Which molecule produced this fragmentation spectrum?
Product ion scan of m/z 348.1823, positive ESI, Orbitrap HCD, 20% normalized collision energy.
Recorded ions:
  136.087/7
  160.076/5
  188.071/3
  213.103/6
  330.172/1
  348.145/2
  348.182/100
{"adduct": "[M+H]+", "formula": "C20H21N5O", "name": "6-methyl-2-[4-(2-methylpyrimidin-4-yl)piperazine-1-carbonyl]quinoline", "smiles": "Cc1ccc2nc(C(=O)N3CCN(c4ccnc(C)n4)CC3)ccc2c1"}
